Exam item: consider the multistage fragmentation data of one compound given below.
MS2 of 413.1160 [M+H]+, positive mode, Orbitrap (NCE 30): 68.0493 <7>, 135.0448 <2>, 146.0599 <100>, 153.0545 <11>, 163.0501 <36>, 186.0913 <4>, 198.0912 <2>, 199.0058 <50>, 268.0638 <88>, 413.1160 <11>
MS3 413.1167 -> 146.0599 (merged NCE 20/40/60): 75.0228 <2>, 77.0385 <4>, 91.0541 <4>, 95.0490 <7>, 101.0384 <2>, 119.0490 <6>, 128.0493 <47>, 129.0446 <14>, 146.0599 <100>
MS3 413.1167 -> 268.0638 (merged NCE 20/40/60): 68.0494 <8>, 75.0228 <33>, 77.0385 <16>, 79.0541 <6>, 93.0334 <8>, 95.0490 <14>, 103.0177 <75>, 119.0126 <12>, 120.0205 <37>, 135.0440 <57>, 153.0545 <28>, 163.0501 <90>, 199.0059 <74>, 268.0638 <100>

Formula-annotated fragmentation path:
C21H21N2O5S+ -(C12H13NO4S)-> C9H8NO+
C21H21N2O5S+ -(C9H7NO)-> C12H14NO4S+
{"formula": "C21H20N2O5S", "smiles": "COC(=O)c1ccc(S(=O)(=O)N2CCC(Oc3ccc4ccccc4n3)C2)cc1"}
